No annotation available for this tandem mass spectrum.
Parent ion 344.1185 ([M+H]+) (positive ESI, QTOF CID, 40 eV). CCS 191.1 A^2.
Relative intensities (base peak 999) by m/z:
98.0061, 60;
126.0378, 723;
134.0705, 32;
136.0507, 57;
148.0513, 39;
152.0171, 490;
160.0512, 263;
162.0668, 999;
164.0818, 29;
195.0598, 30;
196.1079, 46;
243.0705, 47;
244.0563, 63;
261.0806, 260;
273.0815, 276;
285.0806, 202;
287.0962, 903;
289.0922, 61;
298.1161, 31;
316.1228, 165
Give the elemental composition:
C16H17N5O2S
Structure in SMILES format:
O=C1CN(c2ccc(NC(=O)c3csc(C4CC4)n3)cn2)CCN1
